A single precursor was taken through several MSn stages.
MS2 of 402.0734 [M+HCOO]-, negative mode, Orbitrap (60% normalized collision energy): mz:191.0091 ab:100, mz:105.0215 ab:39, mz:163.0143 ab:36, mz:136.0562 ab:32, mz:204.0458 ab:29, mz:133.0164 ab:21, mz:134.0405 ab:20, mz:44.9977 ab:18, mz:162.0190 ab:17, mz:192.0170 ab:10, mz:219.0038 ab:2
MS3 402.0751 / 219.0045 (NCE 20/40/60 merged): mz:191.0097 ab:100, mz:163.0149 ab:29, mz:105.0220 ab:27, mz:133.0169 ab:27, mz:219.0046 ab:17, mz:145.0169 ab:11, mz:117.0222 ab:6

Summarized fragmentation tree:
C18H13FN3O7-, minus C9H10FNO2 gives C9H3N2O5-
FORMULA: C17H12FN3O5
SMILES: O=C(Cn1c(=O)oc2cc([N+](=O)[O-])ccc21)N1CCc2ccc(F)cc21
